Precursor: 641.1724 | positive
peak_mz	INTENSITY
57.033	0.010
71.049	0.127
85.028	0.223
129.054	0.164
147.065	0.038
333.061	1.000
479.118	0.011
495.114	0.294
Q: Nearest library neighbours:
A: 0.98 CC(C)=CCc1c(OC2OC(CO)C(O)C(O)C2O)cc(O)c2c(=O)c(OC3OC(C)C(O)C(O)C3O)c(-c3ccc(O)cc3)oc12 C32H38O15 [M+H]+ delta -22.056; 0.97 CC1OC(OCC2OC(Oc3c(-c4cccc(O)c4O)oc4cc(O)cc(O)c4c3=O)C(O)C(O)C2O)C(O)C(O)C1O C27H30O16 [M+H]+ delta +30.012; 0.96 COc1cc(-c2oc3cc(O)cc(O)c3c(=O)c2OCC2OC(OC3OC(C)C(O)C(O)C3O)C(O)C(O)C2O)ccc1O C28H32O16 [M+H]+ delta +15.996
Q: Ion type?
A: [M+H]+
Q: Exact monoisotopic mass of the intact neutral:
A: 640.1639
Q: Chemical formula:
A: C28H32O17
Q: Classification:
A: Phenylpropanoids and polyketides > Flavonoids > Flavonoid glycosides
Q: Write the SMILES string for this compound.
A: COc1cc(O)c2c(=O)c(OC3OC(C)C(O)C(O)C3O)c(-c3ccc(O)c(O)c3)oc2c1OC1OC(CO)C(O)C(O)C1O
Q: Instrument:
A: Orbitrap ID-X
Q: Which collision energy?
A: NCE 20%
